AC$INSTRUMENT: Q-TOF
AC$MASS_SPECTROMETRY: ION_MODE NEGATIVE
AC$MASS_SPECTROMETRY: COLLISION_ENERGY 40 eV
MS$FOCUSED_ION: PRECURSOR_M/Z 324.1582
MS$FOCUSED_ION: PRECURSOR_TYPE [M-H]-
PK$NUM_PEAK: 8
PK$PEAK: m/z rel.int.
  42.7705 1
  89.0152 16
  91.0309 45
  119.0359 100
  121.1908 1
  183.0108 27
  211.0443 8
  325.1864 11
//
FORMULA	C16H19N7O
SMILES	Cc1nn(C)c(C)c1C1C(Nc2ccc(C#N)nn2)CC(=O)N1C
